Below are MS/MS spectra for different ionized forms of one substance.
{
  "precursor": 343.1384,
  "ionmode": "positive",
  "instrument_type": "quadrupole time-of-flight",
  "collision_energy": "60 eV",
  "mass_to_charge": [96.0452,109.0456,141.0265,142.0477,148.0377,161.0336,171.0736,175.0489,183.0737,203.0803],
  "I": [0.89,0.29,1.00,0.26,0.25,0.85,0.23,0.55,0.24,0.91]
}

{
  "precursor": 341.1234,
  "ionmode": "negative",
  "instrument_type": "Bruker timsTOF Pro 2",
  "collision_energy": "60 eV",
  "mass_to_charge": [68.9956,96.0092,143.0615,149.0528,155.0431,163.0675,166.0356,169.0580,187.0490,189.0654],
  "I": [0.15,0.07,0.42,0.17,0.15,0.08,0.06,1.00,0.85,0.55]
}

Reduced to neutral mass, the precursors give 342.1311 from 343.1384 as [M+H]+; 342.1307 from 341.1234 as [M-H]-.
Question: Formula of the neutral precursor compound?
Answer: C15H17F3N4O2
Question: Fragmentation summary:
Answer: from the [M+H]+ precursor, 203.0803 C9H10F3N2+, 175.0489 C7H6F3N2+
Question: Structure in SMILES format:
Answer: Cc1cc(CNC(=O)Cn2nc(C(F)(F)F)c3c2CCCC3)on1
